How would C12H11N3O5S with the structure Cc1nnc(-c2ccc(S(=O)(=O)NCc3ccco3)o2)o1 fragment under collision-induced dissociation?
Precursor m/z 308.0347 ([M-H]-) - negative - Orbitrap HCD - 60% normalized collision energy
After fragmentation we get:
64.9696 100
41.9980 52
65.0026 48
83.0244 26
63.9618 14
79.0057 8
107.0244 8
224.0014 5
50.0030 4
106.0165 3
41.0028 3
84.9748 3
